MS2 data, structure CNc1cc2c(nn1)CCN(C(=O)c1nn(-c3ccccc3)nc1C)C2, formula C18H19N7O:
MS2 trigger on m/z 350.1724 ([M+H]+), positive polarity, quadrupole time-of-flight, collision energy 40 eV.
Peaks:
117.045 [4.0]
136.088 [3.0]
148.087 [10.4]
149.084 [9.1]
163.098 [20.3]
164.106 [54.3]
186.067 [100.0]
191.093 [4.4]
218.104 [2.9]
350.173 [22.3]
